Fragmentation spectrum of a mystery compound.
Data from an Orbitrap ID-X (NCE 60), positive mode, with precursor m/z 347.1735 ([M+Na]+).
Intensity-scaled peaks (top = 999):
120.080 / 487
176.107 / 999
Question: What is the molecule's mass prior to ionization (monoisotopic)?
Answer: 324.1838
Question: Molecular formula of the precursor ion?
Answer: C20H24N2NaO2+
Question: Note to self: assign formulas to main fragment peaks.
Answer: 176.107 C11H14NO+; 120.080 C8H10N+
Question: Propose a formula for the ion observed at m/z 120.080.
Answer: C8H10N+
Question: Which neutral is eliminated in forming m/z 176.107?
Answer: C9H10NNaO
Question: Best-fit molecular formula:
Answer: C20H24N2O2
Question: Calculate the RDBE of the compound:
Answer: 10
Question: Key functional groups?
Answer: amide, benzene ring
Question: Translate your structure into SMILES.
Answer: CCC(=O)N(CCN(C(=O)CC)c1ccccc1)c1ccccc1
